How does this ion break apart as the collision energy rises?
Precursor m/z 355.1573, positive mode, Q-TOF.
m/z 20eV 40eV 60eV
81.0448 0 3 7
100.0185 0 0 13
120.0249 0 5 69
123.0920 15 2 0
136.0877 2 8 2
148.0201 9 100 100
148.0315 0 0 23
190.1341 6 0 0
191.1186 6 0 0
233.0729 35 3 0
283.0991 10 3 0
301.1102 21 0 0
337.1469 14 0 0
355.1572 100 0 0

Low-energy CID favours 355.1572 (C19H20FN4O2+), whereas high-energy CID favours 148.0201 (C8H3FNO+).
Question: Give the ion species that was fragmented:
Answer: [M+H]+
Question: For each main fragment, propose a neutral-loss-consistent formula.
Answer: 337.1469 C19H18FN4O+; 301.1102 C15H14FN4O2+; 233.0729 C12H10FN2O2+; 148.0201 C8H3FNO+; 123.0920 C7H11N2+; 120.0249 C7H3FN+; 100.0185 C7H2N+
Question: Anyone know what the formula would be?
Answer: C19H19FN4O2
Question: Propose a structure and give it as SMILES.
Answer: c1c(C(=O)NC2CCOC2c2cnn(CC3CC3)c2)ccc(F)c1C#N
